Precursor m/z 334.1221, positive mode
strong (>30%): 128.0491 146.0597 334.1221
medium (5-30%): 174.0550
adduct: [M+H]+
candidate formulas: C16H19N3O3S (+0.3 ppm), C14H13F2N7O (-0.4 ppm), C14H21FNO5P (+2.1 ppm), C11H14F3N7O2 (-3.9 ppm); 35 CHNOPSFCl formulas within 5 ppm
formula: C16H19N3O3S
smiles: CCS(=O)(=O)N1CCN(C(=O)c2nccc3ccccc23)CC1
instrument: Orbitrap ID-X
collision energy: merged NCE 15/20/45/60
